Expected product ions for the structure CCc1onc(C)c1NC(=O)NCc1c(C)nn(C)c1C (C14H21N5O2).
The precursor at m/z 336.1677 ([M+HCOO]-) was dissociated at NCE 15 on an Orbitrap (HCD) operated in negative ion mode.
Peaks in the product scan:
  44.9977: 100
  290.1616: 84
  249.1350: 30
  127.0507: 6
  84.0450: 4
  125.0714: 4
  72.0450: 2
  261.1226: 2
